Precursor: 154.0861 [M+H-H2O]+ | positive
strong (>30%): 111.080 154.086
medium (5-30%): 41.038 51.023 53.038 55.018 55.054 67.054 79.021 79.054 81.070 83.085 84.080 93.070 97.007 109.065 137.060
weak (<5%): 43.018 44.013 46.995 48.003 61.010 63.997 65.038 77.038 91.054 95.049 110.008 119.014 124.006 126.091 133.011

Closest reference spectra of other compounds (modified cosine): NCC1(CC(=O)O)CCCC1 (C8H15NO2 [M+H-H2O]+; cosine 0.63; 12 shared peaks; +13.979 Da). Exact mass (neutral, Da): 171.0895. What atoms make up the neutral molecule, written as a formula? C8H13NO3. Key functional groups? carboxylic acid, lactam. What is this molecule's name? 3-(2-methyl-5-oxopyrrolidin-2-yl)propanoic acid. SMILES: CC1(CCC(=O)O)CCC(=O)N1. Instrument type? Orbitrap ID-X, MSn scans merged into one pseudo-MS2. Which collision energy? merged NCE 20/30/40/60.
